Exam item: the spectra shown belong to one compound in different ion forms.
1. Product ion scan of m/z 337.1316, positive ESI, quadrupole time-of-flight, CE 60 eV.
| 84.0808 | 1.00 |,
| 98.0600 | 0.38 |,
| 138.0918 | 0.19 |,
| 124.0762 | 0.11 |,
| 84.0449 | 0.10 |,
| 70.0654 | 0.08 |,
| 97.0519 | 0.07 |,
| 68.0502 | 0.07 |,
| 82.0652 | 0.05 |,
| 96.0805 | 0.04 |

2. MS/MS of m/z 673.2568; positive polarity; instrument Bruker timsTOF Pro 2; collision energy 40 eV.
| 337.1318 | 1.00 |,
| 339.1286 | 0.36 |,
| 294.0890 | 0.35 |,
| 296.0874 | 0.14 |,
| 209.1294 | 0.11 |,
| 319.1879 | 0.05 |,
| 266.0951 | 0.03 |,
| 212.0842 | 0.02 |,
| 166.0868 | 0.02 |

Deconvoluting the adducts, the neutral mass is 336.1243 from 337.1316 as [M+H]+, 336.1248 from 673.2568 as [2M+H]+.
{"formula": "C17H21ClN2O3", "fragments": "from the [2M+H]+ precursor, 337.1318 C17H22ClN2O3+; 294.0890 C15H17ClNO3+; 266.0951 C14H17ClNO2+", "name": "4-[4-(2-chlorophenoxy)piperidine-1-carbonyl]-1-methylpyrrolidin-2-one", "smiles": "C1CN(C(=O)C2CC(=O)N(C)C2)CCC1Oc1ccccc1Cl"}
